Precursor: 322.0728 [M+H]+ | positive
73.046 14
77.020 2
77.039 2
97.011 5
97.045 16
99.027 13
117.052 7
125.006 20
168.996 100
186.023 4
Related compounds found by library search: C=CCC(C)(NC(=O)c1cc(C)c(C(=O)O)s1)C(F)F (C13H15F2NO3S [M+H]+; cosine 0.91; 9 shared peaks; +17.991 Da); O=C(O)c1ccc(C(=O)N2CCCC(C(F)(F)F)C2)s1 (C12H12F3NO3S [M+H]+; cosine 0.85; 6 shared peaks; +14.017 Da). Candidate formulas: C10H22Cl2NO4P (-2.6 ppm), C13H14F3NO3S (+2.7 ppm), C13H17F2NO2S2 (-4.2 ppm); 72 CHNOPSFCl formulas within 10 ppm. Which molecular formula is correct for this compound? C13H14F3NO3S. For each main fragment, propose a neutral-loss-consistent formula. 186.023 C7H8NO3S+; 168.996 C7H5O3S+; 125.006 C6H5OS+; 117.052 C6H7F2+; 97.011 C5H5S+. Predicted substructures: carboxylic acid, amide, thiophene, trifluoromethyl. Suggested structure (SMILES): Cc1cc(C(=O)NC(CC(F)(F)F)C2CC2)sc1C(=O)O. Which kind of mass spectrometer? Bruker timsTOF Pro 2. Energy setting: 40 eV. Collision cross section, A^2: 170.7.
